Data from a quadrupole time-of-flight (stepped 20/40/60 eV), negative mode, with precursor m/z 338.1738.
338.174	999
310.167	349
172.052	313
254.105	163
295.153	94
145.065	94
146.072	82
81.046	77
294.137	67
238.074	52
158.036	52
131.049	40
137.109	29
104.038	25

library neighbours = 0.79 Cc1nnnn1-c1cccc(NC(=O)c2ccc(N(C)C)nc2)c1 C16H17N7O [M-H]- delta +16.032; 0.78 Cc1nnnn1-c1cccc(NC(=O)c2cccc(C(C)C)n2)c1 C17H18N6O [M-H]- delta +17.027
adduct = [M-H]-
neutral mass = 339.1808
candidate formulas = C17H21N7O (+0.9 ppm), C19H27F2NS (-6.3 ppm), C21H25NO3 (-7.0 ppm); 33 CHNOPSFCl formulas within 10 ppm
formula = C17H21N7O
precursor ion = C17H20N7O-
fragments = 146.072 C8H8N3-, 81.046 C4H5N2-
name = 1-tert-butyl-3-methyl-N-[3-(5-methyl-1H-1,2,3,4-tetrazol-1-yl)phenyl]-1H-pyrazole-4-carboxamide
smiles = Cc1nn(C(C)(C)C)cc1C(=O)Nc1cccc(-n2nnnc2C)c1
